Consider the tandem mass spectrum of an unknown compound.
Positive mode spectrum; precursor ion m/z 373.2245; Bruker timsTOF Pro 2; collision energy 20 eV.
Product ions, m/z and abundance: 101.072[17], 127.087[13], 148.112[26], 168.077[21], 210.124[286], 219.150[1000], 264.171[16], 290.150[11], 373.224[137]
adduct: [M+H]+
neutral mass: 372.2161
precursor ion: C20H29N4O3+
fragments: 219.150 C13H19N2O+; 210.124 C10H16N3O2+
formula: C20H28N4O3
groups: amide; tertiary amine; benzene ring
smiles: C(C)(C)c1cc(NC(=O)CN(C)CC(=O)Nc2c(C)cc(C)cc2C)on1
name: 2-[methyl({[(2,4,6-trimethylphenyl)carbamoyl]methyl})amino]-N-[3-(propan-2-yl)-1,2-oxazol-5-yl]acetamide
